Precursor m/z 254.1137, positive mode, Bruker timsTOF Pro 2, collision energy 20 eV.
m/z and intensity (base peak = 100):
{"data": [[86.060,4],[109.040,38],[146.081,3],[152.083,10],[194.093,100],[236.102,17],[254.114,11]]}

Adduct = [M+H]+
Formula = C11H15N3O4
Groups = carboxylic acid; amide; morpholine; pyrazole
Smiles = Cc1cc(C(=O)N2CCOCC2CC(=O)O)n[nH]1
